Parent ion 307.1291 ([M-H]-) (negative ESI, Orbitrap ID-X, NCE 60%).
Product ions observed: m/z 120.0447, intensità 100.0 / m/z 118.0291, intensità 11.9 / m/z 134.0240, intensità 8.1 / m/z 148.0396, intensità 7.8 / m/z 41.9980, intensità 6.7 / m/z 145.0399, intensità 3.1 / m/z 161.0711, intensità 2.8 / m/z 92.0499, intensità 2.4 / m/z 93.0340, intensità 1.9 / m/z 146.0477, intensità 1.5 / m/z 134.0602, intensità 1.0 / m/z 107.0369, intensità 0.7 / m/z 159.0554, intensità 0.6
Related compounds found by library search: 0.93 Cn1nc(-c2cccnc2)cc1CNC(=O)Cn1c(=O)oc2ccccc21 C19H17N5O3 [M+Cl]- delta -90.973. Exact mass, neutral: 308.1372. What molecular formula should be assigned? C15H20N2O5. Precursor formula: C15H19N2O5-. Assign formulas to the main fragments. 148.0396 C8H6NO2-; 145.0399 C8H5N2O-; 134.0240 C7H4NO2-; 120.0447 C7H6NO-; 118.0291 C7H4NO-; 41.9980 CNO-. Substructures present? amide, alcohol, methoxy, benzene ring. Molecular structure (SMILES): COCCC(C)(O)CNC(=O)Cn1c(=O)oc2ccccc21.
